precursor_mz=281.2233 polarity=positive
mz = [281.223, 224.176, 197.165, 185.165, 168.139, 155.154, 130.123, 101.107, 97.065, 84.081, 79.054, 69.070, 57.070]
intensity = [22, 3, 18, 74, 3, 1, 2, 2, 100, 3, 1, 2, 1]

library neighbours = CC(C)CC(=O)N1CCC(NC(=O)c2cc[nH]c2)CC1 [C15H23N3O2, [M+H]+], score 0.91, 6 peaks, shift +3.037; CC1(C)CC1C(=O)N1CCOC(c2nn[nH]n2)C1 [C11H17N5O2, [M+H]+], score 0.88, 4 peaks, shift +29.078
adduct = [M+H]+
neutral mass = 280.2151
formula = C16H28N2O2
fragments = 197.165 C11H21N2O+; 185.165 C10H21N2O+; 97.065 C6H9O+
diagnostic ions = 84.081 = tetrahydropyridinium (piperidine type)
smiles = CC(C)CC(=O)N1CCC(NC(=O)C2CC2(C)C)CC1
instrument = Orbitrap ID-X
collision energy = 20% (normalized)
